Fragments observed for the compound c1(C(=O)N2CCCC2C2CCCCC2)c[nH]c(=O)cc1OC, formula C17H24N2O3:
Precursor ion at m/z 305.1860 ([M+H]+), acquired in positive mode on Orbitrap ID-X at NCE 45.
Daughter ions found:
[peak_mz:67.0541 | int:13; peak_mz:70.0651 | int:7; peak_mz:81.0698 | int:18; peak_mz:95.0854 | int:18; peak_mz:125.0232 | int:6; peak_mz:137.0345 | int:7; peak_mz:152.0342 | int:100; peak_mz:152.1433 | int:45; peak_mz:154.0498 | int:64; peak_mz:169.0608 | int:21; peak_mz:181.0609 | int:8; peak_mz:305.1861 | int:32]
